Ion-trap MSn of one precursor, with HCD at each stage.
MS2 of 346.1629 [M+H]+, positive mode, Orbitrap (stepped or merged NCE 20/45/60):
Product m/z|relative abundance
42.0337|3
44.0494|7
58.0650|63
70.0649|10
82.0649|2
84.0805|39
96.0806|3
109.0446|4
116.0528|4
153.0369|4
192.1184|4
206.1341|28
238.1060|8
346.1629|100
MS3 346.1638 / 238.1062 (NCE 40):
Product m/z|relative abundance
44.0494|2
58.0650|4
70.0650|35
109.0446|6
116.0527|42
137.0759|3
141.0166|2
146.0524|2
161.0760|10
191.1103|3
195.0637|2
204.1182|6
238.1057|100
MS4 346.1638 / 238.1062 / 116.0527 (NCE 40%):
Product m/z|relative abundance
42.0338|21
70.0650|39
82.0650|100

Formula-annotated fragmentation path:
C20H25FNOS+, minus C7H8O gives C13H17FNS+, minus C8H7F gives C5H10NS+
Formula	C20H24FNOS
Smiles	COc1ccc(SCC2CN(C)CCC2c2ccc(F)cc2)cc1
